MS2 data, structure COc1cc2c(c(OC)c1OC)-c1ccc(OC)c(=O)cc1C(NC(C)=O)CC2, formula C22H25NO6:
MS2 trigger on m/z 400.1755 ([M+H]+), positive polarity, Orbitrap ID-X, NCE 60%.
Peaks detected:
223.0752 0.30 = C15H11O2+
224.0830 0.34 = C15H12O2+
235.0753 0.39 = C16H11O2+
237.0906 0.27 = C16H13O2+
239.1063 0.34 = C16H15O2+
251.0699 0.43 = C16H11O3+
252.0774 0.32 = C16H12O3+
267.1012 1.00 = C17H15O3+
283.0965 0.32 = C17H15O4+
295.0962 0.46 = C18H15O4+
300.1235 0.26 = C17H18NO4+
311.0918 0.26 = C18H15O5+
